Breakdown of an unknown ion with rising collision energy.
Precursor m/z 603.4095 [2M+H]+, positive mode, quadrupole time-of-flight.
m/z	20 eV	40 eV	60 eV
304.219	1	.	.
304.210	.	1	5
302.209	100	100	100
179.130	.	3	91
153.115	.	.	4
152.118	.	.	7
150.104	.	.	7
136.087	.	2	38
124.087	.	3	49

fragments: 302.209 C15H24N7+, 179.130 C9H15N4+, 136.087 C7H10N3+, 124.087 C6H10N3+
formula: C15H23N7
smiles: CCc1nc2n(n1)CC(NCc1nnc(C3CC3)n1C)CC2
